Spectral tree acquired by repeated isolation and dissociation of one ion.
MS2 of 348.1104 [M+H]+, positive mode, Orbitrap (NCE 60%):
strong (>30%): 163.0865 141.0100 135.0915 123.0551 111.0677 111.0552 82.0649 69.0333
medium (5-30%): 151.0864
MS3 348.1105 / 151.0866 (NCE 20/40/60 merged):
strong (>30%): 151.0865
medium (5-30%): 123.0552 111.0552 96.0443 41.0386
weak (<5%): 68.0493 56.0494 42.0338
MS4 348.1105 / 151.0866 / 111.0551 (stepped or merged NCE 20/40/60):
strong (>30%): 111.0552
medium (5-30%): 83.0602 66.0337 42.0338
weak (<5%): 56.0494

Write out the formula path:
C17H19ClN3O3+, minus C9H8ClNO2 gives C8H11N2O+, minus C3H4 gives C5H7N2O+
Question: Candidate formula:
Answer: C17H18ClN3O3
Question: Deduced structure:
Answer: Cc1ccc(=O)n(CC2CN(C(=O)COc3cccc(Cl)c3)C2)n1
